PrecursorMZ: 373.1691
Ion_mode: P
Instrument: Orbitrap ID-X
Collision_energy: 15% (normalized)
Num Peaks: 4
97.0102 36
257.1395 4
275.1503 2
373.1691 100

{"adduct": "[M+H]+", "neutral_mass": "372.1620", "candidate_formulas": "C19H24N4O2S (-0.5 ppm), C18H26ClFN2O3 (+0.6 ppm), C20H30Cl2O2 (-1.2 ppm), C11H28N6O4S2 (+1.3 ppm); 39 CHNOPSFCl formulas within 5 ppm", "formula": "C19H24N4O2S", "precursor_ion": "C19H25N4O2S+", "fragments": "257.1395 C14H17N4O+, 97.0102 C5H5S+", "groups": "amide, tertiary amine, piperidine, thiophene, pyrimidine", "smiles": "c1c(C(=O)NCC2CCN(Cc3cccs3)CC2)nc(C2CC2)[nH]c1=O"}
